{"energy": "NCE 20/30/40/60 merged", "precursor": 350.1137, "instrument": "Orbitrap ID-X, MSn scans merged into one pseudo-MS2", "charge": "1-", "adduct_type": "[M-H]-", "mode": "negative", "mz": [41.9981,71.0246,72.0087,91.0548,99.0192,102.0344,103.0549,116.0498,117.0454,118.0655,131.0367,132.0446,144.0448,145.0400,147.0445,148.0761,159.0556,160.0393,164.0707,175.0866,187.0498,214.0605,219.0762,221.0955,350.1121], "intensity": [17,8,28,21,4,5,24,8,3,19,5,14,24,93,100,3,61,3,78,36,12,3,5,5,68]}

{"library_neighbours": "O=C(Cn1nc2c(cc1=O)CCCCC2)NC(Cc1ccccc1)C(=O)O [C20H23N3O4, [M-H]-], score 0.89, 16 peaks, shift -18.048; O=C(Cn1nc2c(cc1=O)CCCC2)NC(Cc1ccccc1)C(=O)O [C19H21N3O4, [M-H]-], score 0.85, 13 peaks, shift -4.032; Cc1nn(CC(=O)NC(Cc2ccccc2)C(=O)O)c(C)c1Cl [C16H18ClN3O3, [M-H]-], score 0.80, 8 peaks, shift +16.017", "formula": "C19H17N3O4", "fragments": "164.0707 C9H10NO2-, 159.0556 C9H7N2O-, 147.0445 C9H7O2-, 145.0400 C8H5N2O-, 144.0448 C9H6NO-, 103.0549 C8H7-, 91.0548 C7H7-, 72.0087 C2H2NO2-", "rdbe": "13", "smiles": "O=C(Cn1ncc2ccccc2c1=O)NC(Cc1ccccc1)C(=O)O"}
